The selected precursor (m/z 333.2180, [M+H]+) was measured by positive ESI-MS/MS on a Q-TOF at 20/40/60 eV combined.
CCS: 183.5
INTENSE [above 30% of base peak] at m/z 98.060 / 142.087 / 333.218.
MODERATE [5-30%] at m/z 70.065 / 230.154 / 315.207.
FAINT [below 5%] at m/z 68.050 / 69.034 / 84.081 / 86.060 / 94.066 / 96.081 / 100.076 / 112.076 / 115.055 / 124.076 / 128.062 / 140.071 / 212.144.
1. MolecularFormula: C19H28N2O3
2. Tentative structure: O=C1CCCN1CC(O)CN1CCC(c2ccccc2CO)CC1
